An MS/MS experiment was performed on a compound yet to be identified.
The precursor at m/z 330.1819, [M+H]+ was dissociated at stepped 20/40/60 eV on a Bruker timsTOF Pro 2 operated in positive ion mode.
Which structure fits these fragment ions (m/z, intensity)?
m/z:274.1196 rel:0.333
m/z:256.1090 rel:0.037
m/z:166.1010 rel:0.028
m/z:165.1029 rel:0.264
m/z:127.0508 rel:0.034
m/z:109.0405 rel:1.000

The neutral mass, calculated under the [M+H]+ assumption, is 330.1819 - 1.0073 = 329.1746 Da.
10 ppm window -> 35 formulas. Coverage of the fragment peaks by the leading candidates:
C11H23N9OS 0.0 ppm, 98%
C18H23N3O3 +2.1 ppm, 98%
C13H24ClN7O +4.7 ppm, 96%
C12H24N7O2P +5.2 ppm, 98%
Tied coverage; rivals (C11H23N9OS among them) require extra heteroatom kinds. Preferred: C18H23N3O3, +2.1 ppm, RDBE 9.
Interpretation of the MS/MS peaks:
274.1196 C14H16N3O3+, loss of butene (C4H8)
256.1090 C14H14N3O2+, loss of C4H10O
165.1029 C9H13N2O+, loss of C9H11NO2
109.0405 C5H5N2O+, loss of C13H19NO2
The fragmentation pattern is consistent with Cc1c(C(=O)NCC(C(=O)O)c2ccccc2)cnn1C(C)(C)C, formula C18H23N3O3.
